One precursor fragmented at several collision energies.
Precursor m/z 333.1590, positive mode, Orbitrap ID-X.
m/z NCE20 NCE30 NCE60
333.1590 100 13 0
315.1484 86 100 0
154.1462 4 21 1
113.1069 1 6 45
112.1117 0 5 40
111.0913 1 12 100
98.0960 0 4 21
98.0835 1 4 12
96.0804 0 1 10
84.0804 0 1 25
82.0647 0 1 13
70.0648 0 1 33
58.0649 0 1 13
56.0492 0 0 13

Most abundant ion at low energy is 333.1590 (C13H25N4O4S+); at high energy it is 111.0913 (C6H11N2+).
- Adduct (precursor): [M+H]+
- What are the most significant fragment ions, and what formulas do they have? 315.1484 C13H23N4O3S+; 154.1462 C9H18N2+; 113.1069 C6H13N2+; 112.1117 C7H14N+; 111.0913 C6H11N2+; 98.0960 C6H12N+; 98.0835 C5H10N2+; 96.0804 C6H10N+
- Assigned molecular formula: C13H24N4O4S
- Report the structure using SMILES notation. Cc1onc(N)c1S(=O)(=O)N1CCN(CC(C)(C)O)C(C)C1
